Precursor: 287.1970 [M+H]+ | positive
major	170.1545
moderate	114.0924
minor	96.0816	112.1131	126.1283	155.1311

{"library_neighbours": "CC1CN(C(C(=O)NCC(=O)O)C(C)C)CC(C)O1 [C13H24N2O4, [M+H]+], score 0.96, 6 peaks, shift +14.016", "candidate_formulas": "C14H26N2O4 (+1.6 ppm), C15H22N6 (-3.0 ppm), C15H27FN2S (+6.4 ppm), C12H23FN6O (-7.0 ppm), C14H27ClN4 (-9.4 ppm); 7 CHNOPSFCl formulas within 10 ppm", "formula": "C14H26N2O4", "fragments": "170.1545 C10H20NO+, 114.0924 C6H12NO+, 112.1131 C7H14N+, 96.0816 C6H10N+", "groups": "carboxylic acid, amide, tertiary amine, morpholine", "smiles": "CC1CN(C(C(=O)N(C)CC(=O)O)C(C)C)CC(C)O1", "name": "2-[2-(2,6-dimethylmorpholin-4-yl)-N,3-dimethylbutanamido]acetic acid", "instrument": "Bruker timsTOF Pro 2", "collision_energy": "40 eV", "ccs": "165.7"}
